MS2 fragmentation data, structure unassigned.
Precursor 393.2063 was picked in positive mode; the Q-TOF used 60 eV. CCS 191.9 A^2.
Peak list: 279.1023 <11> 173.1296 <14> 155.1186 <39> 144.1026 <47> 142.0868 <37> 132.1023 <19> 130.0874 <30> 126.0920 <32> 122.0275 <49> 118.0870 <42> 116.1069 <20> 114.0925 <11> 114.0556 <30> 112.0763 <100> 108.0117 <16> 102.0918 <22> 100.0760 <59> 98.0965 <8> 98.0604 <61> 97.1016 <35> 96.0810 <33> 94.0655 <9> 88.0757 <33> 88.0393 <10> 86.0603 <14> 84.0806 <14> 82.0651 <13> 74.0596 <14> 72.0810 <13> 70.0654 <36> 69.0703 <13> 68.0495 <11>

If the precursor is [M+H]+, then M = 393.2063 - 1.0073 = 392.1990 Da.
Entry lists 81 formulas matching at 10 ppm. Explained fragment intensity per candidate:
C16H30FN4O4P +0.4 ppm, 99%
C18H28N6O2S -1.1 ppm, 100%
C15H26F2N6O4 +1.7 ppm, 100%
C17H32N2O6S +2.3 ppm, 100%
C18H25FN6O3 +4.6 ppm, 99%
Fragments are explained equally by C17H32N2O6S and C18H28N6O2S; identified formula C17H32N2O6S (+2.3 ppm, RDBE 3).
My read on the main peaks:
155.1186 C8H15N2O+, loss of C9H18O5S
144.1026 C7H14NO2+, loss of C10H19NO4S
122.0275 C3H8NO2S+, loss of C14H25NO4
118.0870 C5H12NO2+, loss of C12H21NO4S
112.0763 C6H10NO+, loss of C11H23NO5S
100.0760 C5H10NO+, loss of C12H23NO5S; methylene-morpholinium
98.0604 C5H8NO+, loss of C12H25NO5S
Putative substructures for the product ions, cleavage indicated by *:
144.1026 *CC1CN(CCO*)CCO1
122.0275 *CN(C*)S(C)(=O)=O
The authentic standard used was 2-{N-[(4-{2-[(2-methylcyclohexyl)oxy]ethyl}morpholin-2-yl)methyl]methanesulfonamido}acetic acid, C17H32N2O6S, SMILES CC1CCCCC1OCCN1CCOC(CN(CC(=O)O)S(C)(=O)=O)C1.
